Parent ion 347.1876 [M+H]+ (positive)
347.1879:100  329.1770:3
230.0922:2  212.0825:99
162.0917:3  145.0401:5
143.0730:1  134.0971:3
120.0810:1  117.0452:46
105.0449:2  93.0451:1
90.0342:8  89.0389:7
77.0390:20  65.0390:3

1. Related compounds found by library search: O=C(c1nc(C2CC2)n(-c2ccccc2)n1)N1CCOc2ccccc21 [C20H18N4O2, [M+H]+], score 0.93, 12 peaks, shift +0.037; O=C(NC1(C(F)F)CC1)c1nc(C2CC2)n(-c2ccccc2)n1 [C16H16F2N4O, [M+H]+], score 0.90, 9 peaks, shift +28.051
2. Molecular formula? C21H22N4O
3. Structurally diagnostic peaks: 77.0390 = phenyl
4. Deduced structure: n1c(C(=O)N(C)c2cccc(C)c2C)nn(-c2ccccc2)c1C1CC1
5. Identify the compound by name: 5-cyclopropyl-N-(2,3-dimethylphenyl)-N-methyl-1-phenyl-1H-1,2,4-triazole-3-carboxamide
6. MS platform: Bruker timsTOF Pro 2
7. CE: 20/40/60 eV combined
8. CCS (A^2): 184.1
